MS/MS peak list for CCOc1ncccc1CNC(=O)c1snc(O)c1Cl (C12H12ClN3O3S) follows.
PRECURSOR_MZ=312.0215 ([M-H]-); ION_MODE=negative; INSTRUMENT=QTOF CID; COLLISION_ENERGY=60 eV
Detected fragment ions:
strong (>30%): 90.9406 119.0254 [C6H3N2O-] 159.0014
medium (5-30%): 97.9702 [C3NOS-] 133.9460 [C3HClNOS-]
Ion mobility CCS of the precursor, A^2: 186.8
